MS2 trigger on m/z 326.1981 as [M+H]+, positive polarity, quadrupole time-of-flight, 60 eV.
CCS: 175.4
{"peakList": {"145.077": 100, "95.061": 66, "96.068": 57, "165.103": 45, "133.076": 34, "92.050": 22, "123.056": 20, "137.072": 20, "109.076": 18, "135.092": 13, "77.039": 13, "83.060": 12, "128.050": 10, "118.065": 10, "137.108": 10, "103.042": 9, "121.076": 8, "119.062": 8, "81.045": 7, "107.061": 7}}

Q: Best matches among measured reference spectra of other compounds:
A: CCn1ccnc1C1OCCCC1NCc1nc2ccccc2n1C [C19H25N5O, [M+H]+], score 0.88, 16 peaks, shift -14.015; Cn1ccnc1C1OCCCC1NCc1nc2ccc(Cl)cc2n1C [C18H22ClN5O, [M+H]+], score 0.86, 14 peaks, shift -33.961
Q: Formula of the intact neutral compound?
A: C18H23N5O
Q: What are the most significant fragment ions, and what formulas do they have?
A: 165.103 C9H13N2O+; 145.077 C9H9N2+; 137.072 C7H9N2O+; 133.076 C8H9N2+; 123.056 C6H7N2O+; 96.068 C5H8N2+; 95.061 C5H7N2+; 92.050 C6H6N+
Q: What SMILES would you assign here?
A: Cn1ccnc1C1OCCCC1NCc1nc2ccccc2n1C
